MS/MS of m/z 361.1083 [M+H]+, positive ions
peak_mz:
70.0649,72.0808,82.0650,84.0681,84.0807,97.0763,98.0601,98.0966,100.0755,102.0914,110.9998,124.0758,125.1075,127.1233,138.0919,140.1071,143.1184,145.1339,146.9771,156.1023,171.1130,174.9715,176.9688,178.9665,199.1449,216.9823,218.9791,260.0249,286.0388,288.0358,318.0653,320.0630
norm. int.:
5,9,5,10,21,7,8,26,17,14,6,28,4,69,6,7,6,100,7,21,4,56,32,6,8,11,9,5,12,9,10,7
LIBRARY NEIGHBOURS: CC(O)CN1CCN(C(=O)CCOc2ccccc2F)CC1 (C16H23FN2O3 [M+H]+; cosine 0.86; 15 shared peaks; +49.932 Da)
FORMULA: C16H22Cl2N2O3
PRECURSOR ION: C16H23Cl2N2O3+
NAME: 3-(2,4-dichlorophenoxy)-1-{4-[(2R)-2-hydroxypropyl]piperazin-1-yl}propan-1-one
SMILES: CC(O)CN1CCN(C(=O)CCOc2ccc(Cl)cc2Cl)CC1
INSTRUMENT: Bruker timsTOF Pro 2
COLLISION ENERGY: 40 eV
CCS: 181.2
